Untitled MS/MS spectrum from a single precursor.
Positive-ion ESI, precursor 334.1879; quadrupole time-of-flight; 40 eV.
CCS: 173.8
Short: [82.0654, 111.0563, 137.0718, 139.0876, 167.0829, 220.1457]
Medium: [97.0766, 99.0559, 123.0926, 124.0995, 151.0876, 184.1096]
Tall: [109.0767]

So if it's [M+H]+, the molecule itself is 334.1879 - 1.0073 = 333.1806 Da.
Only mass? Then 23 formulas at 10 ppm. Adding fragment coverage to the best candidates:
C16H23N5O3 +1.6 ppm, 100%
C11H24ClN9O +4.2 ppm, 100%
C10H24N9O2P +4.7 ppm, 100%
Coverage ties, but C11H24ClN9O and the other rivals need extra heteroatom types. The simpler C16H23N5O3 is right (+1.6 ppm; RDBE 8).
My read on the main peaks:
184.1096 C8H14N3O2+, loss of C8H10N2O
151.0876 C8H11N2O+, loss of C8H13N3O2
123.0926 C7H11N2+, loss of C9H13N3O3
109.0767 C6H9N2+, loss of C10H15N3O3
99.0559 C4H7N2O+, loss of C12H17N3O2
Compound: Cc1c(CCC(=O)NC2COCC2Oc2cnn(C)c2)cnn1C; Formula: C16H23N5O3
